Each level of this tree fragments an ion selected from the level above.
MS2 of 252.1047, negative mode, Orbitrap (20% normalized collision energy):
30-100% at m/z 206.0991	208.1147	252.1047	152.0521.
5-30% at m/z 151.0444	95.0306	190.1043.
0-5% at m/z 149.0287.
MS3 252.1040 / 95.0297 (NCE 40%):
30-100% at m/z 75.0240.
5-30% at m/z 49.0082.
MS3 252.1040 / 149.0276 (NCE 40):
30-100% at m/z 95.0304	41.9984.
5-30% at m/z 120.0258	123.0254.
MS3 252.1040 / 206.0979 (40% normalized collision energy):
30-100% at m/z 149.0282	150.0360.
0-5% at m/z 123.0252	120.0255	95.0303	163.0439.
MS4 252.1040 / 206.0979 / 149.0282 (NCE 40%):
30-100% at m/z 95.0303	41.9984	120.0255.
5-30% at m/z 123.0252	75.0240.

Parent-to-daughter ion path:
C13H15FNO3-, minus C7H11NO3 gives C6H4F-
C13H15FNO3-, minus CH2O2 gives C12H13FNO-, minus C4H9 gives C8H4FNO-
- Precursor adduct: [M-H]-
- Formula: C13H16FNO3
- Propose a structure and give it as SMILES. CCC(C)N(CC(=O)O)C(=O)c1ccc(F)cc1
